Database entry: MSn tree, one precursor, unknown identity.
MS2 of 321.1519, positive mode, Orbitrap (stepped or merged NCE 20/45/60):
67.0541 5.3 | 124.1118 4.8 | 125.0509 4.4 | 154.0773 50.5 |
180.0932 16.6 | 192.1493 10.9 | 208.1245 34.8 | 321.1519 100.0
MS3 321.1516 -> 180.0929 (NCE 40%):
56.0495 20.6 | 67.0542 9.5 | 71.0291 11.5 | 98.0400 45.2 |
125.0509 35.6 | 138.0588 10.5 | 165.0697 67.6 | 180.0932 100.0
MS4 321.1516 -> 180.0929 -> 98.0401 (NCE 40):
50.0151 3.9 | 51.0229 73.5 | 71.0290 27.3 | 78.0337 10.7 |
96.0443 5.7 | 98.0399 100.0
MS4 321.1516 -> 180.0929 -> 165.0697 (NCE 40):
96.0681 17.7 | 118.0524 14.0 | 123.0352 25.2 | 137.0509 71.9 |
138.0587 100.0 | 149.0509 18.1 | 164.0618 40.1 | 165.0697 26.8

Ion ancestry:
C16H19F2N4O+ -(C7H8FNO)-> C9H11FN3+ -(C4H6N2)-> C5H5FN+
C16H19F2N4O+ -(C7H8FNO)-> C9H11FN3+ -(CH3)-> C8H8FN3+
{"adduct": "[M+H]+", "formula": "C16H18F2N4O", "smiles": "CCc1ncnc(N2CCC(COc3ccc(F)cn3)C2)c1F"}
